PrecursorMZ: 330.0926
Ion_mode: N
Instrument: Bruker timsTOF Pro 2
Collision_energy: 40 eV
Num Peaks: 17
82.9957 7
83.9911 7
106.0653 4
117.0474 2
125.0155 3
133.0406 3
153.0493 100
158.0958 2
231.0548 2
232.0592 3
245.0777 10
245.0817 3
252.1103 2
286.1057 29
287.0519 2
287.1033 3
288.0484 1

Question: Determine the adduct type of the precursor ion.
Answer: [M-H]-
Question: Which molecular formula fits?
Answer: C16H17N3O3S
Question: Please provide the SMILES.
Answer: s1cc(C(=O)O)nc1C1CCCN1C(=O)c1ncc(C)cc1C
Question: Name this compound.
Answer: 2-[1-(3,5-dimethylpyridine-2-carbonyl)pyrrolidin-2-yl]-1,3-thiazole-4-carboxylic acid
